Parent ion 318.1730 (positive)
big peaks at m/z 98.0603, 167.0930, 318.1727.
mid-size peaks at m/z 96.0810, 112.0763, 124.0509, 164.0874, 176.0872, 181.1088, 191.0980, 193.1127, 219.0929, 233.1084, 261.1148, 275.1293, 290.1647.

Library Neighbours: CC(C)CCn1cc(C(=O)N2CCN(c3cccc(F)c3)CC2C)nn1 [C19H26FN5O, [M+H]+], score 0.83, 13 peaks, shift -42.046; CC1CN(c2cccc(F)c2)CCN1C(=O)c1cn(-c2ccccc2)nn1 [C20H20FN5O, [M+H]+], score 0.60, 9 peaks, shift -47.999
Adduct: [M+H]+
Formula: C16H20FN5O
Smiles: Cc1c(C(=O)N2CCN(c3cccc(F)c3)CC2C)nnn1C
Instrument: Bruker timsTOF Pro 2
Collision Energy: 20 eV
Ccs: 173.6
